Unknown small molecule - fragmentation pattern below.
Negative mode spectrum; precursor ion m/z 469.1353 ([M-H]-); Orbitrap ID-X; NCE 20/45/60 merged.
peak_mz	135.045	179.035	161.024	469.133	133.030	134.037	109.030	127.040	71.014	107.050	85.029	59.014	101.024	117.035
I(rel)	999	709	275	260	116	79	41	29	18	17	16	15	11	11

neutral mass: 470.1424
fragments: 179.035 C9H7O4-; 161.024 C9H5O3-; 135.045 C8H7O2-
formula: C21H26O12
rdbe: 9
groups: ester; phenol; alcohol; glycoside; benzene ring
smiles: O=C(C=Cc1ccc(O)c(O)c1)OC1C(O)C=CC(OC2OC(CO)C(O)C(O)C2O)C1O
